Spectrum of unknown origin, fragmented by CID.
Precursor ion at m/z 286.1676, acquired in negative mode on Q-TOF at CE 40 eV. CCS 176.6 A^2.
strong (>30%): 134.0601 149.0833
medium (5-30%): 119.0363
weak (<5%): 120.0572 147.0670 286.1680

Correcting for [M-H]-, the parent compound comes out at 286.1676 + 1.0073 = 287.1749 Da.
Tolerance 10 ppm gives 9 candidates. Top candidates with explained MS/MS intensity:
C15H21N5O +0.9 ppm, 100%
C12H22FN5O2 -3.1 ppm, 95%
C13H26N3O2P -4.8 ppm, 100%
Tied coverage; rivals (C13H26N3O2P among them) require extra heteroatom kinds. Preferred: C15H21N5O, +0.9 ppm, RDBE 8.
Main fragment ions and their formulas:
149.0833 C7H9N4-, loss of C8H11NO
119.0363 C5H3N4-, loss of C10H17NO
Taken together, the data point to N-{4-ethyl-6-methyl-1H,6H-[1,2]diazolo[3,4-c]pyrazol-3-yl}bicyclo[2.2.1]heptane-2-carboxamide (C15H21N5O; CCc1nn(C)c2[nH]nc(NC(=O)C3CC4CCC3C4)c12).
